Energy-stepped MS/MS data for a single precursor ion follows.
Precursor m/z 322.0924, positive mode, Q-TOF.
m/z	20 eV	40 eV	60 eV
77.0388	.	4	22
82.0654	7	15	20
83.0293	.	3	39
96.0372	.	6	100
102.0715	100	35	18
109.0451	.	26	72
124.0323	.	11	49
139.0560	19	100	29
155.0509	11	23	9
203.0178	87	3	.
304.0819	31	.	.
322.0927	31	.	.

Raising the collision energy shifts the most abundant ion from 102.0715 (C5H9FN+) to 96.0372 (C6H5F+).
Adduct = [M+H]+
Fragments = 304.0819 C13H16F2NO3S+, 203.0178 C8H8FO3S+, 124.0323 C7H5FO+, 109.0451 C7H6F+, 102.0715 C5H9FN+, 96.0372 C6H5F+, 83.0293 C5H4F+, 82.0654 C5H8N+
Formula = C13H17F2NO4S
Smiles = COc1ccc(S(=O)(=O)N2CC(F)CC2CO)c(C)c1F
